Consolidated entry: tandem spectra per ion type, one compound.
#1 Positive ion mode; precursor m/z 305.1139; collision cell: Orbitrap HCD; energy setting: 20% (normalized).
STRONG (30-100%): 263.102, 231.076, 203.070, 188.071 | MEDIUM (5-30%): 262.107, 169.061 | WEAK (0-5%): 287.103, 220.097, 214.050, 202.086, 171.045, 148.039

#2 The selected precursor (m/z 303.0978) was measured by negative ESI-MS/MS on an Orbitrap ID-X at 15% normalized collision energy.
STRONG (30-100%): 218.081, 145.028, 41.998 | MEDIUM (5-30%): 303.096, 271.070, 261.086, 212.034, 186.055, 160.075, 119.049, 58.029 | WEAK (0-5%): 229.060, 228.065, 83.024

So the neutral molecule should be 304.1066 from 305.1139 as [M+H]+; 304.1051 from 303.0978 as [M-H]-.
- Give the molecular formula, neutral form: C15H16N2O5
- Peak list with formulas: from the [M-H]- precursor, 271.070 C14H11N2O4-, 218.081 C12H12NO3-, 186.055 C11H8NO2-, 145.028 C9H5O2-, 41.998 CNO-
- Compound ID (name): (Chimeric precursor selection)
- Molecular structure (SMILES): COC(=O)C1C2c3ccccc3OC1(C)NC(=O)N2C(C)=O
